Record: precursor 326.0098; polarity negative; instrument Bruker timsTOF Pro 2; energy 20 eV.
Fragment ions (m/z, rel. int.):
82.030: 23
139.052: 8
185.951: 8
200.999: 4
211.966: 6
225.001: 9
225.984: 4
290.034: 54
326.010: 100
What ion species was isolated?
[M-H]-
Determine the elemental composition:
C13H11Cl2N3O3
2D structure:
Cn1cc(C(=O)Nc2cccc(Cl)c2Cl)c(=O)n(C)c1=O
